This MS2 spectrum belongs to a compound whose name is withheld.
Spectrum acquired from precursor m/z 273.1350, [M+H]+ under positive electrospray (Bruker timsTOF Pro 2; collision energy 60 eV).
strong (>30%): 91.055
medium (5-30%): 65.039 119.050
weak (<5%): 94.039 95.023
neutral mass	272.1273
precursor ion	C14H17N4O2+
fragments	119.050 C8H7O+, 91.055 C7H7+
formula	C14H16N4O2
groups	amide, benzene ring, pyrazole
smiles	Cc1ccccc1C(=O)NCCNC(=O)c1ccn[nH]1
